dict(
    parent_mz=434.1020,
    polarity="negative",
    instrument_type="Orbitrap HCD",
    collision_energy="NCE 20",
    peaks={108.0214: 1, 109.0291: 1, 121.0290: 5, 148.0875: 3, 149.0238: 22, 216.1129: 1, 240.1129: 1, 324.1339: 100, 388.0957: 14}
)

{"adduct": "[M+HCOO]-", "formula": "C18H19N3O5S", "fragments": "388.0957 C18H18N3O5S-; 324.1339 C18H18N3O3-; 149.0238 C8H5O3-", "smiles": "O=C(Nc1ccc2c(c1)N(C)S(=O)(=O)N2C)C1Oc2ccccc2OC1C"}
